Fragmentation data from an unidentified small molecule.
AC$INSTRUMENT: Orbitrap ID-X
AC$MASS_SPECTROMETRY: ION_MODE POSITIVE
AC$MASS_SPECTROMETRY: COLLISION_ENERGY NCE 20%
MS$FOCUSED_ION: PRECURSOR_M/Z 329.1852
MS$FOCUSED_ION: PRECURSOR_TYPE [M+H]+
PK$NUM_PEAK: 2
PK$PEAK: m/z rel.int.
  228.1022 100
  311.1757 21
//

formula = C19H24N2O3
smiles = COc1ccc2c(c1)c(C(=O)NCC(O)C1CC1)c(C)n2C1CC1
